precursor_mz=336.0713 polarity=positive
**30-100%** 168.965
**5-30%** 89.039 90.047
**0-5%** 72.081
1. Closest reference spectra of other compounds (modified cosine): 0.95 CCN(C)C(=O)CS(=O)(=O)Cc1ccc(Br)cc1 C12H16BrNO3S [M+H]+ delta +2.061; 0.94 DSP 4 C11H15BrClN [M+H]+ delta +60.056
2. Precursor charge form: [M+H]+
3. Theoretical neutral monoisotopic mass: 335.0633
4. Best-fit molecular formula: C15H18BrN3O
5. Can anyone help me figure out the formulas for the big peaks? 168.965 C7H6Br+; 90.047 C7H6+; 89.039 C7H5+
6. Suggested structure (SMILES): CC(CNC(=O)Cc1ccc(Br)cc1)Cn1ccnc1
7. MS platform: Bruker timsTOF Pro 2
8. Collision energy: 60 eV
9. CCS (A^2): 171.8
